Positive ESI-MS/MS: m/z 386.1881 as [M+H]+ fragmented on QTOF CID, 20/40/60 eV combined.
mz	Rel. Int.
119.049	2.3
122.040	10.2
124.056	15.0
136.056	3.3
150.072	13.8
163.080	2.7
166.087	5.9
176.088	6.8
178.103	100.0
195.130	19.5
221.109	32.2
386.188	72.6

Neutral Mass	385.1802
Precursor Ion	C21H25FN3O3+
Fragments	221.109 C12H14FN2O+; 195.130 C11H16FN2+; 178.103 C11H13FN+; 176.088 C11H11FN+; 150.072 C9H9FN+; 136.056 C8H7FN+; 124.056 C7H7FN+; 122.040 C7H5FN+
Formula	C21H24FN3O3
Rdbe	11
Groups	aniline nitrogen, urea, benzene ring, piperidine, aryl fluoride
Smiles	O=C(NCC1COc2ccccc2O1)NC1CCN(c2ccc(F)cc2)CC1
